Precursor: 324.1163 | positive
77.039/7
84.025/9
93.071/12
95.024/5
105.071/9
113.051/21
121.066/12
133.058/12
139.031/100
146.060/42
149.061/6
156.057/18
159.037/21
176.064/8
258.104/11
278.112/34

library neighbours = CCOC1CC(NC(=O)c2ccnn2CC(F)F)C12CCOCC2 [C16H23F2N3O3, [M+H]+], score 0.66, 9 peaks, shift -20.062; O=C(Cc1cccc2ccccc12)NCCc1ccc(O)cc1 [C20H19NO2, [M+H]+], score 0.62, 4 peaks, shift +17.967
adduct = [M+H]+
formula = C15H15F2N3O3
precursor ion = C15H16F2N3O3+
neutral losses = CH2O2 (formic acid (or H2O + CO)) to 278.112
smiles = Cc1cccc(C(NC(=O)c2ccnn2CC(F)F)C(=O)O)c1
instrument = Bruker timsTOF Pro 2
collision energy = 40 eV
ccs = 177.4
